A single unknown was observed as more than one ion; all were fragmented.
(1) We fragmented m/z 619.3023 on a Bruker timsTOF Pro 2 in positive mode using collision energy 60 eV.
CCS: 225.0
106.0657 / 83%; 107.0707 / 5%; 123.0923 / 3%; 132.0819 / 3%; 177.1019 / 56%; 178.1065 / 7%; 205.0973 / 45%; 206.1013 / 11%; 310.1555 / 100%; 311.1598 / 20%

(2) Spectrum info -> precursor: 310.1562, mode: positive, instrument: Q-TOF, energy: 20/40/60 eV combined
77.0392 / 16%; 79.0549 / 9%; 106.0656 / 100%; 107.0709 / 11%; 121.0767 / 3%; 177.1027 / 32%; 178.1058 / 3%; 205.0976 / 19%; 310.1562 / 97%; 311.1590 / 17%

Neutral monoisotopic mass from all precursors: 309.1475 from 619.3023 as [2M+H]+; 309.1489 from 310.1562 as [M+H]+.
Q: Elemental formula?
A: C18H19N3O2
Q: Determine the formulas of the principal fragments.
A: from the [2M+H]+ precursor, 310.1555 C18H20N3O2+; 205.0973 C11H13N2O2+; 177.1019 C10H13N2O+; 106.0657 C7H8N+
Q: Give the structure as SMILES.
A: Cc1ccc(CNC(=O)C2CC(=O)N(c3ccccc3)C2)cn1
Q: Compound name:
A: N-[(6-methylpyridin-3-yl)methyl]-5-oxo-1-phenylpyrrolidine-3-carboxamide
